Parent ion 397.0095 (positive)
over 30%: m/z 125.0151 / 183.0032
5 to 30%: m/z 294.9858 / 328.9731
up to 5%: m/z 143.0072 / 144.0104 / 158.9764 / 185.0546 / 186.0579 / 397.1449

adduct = [M+H]+
formula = C18H15Cl3N2S
fragments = 328.9731 C15H12Cl3S+; 183.0032 C9H8ClS+; 158.9764 C7H5Cl2+; 125.0151 C7H6Cl+
class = Halobenzenes
smiles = c1cc(Cl)ccc1CSC(Cn1ccnc1)c1ccc(Cl)cc1Cl
name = sulconazole
instrument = Orbitrap ID-X
collision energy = NCE 20%
